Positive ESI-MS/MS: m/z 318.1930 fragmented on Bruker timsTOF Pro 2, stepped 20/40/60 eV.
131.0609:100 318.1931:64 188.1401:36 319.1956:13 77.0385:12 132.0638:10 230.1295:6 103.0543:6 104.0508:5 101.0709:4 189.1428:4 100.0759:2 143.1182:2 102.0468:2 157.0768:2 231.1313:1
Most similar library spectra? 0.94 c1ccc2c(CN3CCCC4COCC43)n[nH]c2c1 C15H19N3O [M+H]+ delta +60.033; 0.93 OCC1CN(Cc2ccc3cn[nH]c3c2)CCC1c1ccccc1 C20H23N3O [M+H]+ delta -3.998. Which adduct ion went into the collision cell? [M+H]+. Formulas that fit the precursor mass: C16H23N5O2 (+1.7 ppm), C13H24FN5O3 (-1.9 ppm), C13H27ClF3N3 (+3.7 ppm), C11H24ClN9 (+4.4 ppm), C14H22F3N5 (+9.4 ppm); 15 CHNOPSFCl formulas within 10 ppm. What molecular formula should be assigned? C16H23N5O2. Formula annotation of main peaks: 230.1295 C13H16N3O+, 188.1401 C8H18N3O2+, 131.0609 C8H7N2+, 101.0709 C4H9N2O+, 77.0385 C6H5+. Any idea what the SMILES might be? CN(CC(N)=O)CC1CN(Cc2ccc3cn[nH]c3c2)CCO1.
